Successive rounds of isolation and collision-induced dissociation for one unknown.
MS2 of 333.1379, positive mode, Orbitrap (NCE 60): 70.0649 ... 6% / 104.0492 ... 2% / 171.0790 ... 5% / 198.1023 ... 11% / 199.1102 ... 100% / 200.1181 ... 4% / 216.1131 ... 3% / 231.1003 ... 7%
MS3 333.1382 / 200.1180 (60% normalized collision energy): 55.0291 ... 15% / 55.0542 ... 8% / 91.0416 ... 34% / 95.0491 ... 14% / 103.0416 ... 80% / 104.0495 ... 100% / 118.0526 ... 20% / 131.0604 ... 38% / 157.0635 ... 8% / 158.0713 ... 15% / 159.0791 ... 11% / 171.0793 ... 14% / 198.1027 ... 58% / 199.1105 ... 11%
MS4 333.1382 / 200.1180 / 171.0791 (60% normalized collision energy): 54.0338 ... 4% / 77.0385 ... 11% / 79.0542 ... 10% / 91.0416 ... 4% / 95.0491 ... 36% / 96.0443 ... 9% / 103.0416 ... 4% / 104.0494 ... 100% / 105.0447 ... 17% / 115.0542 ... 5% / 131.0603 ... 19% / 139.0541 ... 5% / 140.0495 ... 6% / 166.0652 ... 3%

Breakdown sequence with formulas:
C16H21N4O2S+, minus C4H7NO2S gives C12H14N3+, minus C2H5 gives C10H9N3+
ADDUCT	[M+H]+
FORMULA	C16H20N4O2S
SMILES	O=S(=O)(c1cccc(-c2nnc3n2CCCC3)c1)N1CCCC1
